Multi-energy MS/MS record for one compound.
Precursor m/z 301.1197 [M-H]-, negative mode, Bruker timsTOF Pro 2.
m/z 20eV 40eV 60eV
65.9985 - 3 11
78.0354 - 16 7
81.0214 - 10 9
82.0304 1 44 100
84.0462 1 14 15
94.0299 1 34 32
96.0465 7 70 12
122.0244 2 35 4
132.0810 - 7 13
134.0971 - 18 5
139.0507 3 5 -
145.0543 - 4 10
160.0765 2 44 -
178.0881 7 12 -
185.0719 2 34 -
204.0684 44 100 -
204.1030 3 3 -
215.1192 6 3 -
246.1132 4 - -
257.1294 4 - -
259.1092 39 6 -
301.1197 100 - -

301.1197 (C16H17N2O4-) is most intense at low collision energy but is overtaken by 82.0304 (C4H4NO-) at high collision energy.
1. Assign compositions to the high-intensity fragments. 259.1092 C14H15N2O3-; 185.0719 C11H9N2O-; 178.0881 C10H12NO2-; 160.0765 C10H10NO-; 134.0971 C9H12N-; 132.0810 C9H10N-; 122.0244 C6H4NO2-; 96.0465 C5H6NO-
2. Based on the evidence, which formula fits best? C16H18N2O4
3. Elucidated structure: Cc1cc(CC(=O)Nc2ccc(CC(C)C(=O)O)cc2)no1
4. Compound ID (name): 2-methyl-3-{4-[2-(5-methyl-1,2-oxazol-3-yl)acetamido]phenyl}propanoic acid
